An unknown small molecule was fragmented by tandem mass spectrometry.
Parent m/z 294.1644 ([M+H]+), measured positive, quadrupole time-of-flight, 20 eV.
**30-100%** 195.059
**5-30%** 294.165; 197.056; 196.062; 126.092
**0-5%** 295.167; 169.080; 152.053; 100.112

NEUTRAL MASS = 293.1562
PRECURSOR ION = C15H24N3OS+
FRAGMENTS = 195.059 C9H11N2OS+, 126.092 C7H12NO+
FORMULA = C15H23N3OS
RDBE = 6
GROUPS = urea; pyrrolidine; thiazole
SMILES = C1CCCC1N(C)C(=O)N1CCCC1c1csc(C)n1
